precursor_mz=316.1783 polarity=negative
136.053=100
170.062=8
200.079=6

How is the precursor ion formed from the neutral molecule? [M-H]-. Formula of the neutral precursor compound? C16H23N5O2. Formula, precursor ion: C16H22N5O2-. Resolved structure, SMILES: CCc1nnc(C)cc1C(=O)Nc1c(C)nn(CCOC)c1C. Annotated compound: 3-ethyl-N-[1-(2-methoxyethyl)-3,5-dimethyl-1H-pyrazol-4-yl]-6-methylpyridazine-4-carboxamide. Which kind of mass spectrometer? Bruker timsTOF Pro 2. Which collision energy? 60 eV. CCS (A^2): 183.7.
